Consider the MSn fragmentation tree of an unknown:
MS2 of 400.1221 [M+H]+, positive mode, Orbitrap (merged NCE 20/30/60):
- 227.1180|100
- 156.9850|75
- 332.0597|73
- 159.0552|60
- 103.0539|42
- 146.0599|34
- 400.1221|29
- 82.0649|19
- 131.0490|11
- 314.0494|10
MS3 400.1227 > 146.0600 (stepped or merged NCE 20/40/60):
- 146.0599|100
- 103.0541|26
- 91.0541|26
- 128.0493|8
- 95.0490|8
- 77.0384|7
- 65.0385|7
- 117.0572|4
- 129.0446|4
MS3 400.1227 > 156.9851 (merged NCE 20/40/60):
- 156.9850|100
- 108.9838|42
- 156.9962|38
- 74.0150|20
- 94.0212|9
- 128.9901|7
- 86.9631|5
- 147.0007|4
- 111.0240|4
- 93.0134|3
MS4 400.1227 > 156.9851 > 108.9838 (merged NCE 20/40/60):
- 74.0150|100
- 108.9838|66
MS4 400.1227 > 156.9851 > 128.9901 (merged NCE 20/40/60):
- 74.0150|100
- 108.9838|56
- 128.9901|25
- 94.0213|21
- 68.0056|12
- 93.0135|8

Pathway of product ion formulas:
C21H20ClFN3O2+ -(C14H17N3O)-> C7H3ClFO+ -(CHFO)-> C6H2Cl+
C21H20ClFN3O2+ -(C14H17N3O)-> C7H3ClFO+ -(CO)-> C6H3ClF+
Neutral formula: C21H19ClFN3O2. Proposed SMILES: O=C(NCc1nn(C2CCCC2)c(=O)c2ccccc12)c1c(F)cccc1Cl.
